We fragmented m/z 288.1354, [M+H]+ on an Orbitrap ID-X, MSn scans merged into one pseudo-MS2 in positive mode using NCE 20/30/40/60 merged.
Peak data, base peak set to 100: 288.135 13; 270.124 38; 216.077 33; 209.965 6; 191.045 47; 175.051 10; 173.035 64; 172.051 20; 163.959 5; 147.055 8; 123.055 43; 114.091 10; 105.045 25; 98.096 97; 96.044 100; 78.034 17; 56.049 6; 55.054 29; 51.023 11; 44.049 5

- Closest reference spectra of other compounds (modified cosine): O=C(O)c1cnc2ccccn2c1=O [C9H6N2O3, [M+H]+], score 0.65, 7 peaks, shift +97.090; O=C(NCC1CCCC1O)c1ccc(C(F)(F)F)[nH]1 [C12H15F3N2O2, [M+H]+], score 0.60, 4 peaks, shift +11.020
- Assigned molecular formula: C15H17N3O3
- Losses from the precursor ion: H2O (water) to 270.124
- From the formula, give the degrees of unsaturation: 9
- Give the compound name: N-cyclobutyl-N-(2-hydroxyethyl)-4-oxo-4H-pyrido[1,2-a]pyrimidine-3-carboxamide
- SMILES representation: O=c1c(C(=O)N(CCO)C2CCC2)cnc2ccccn12
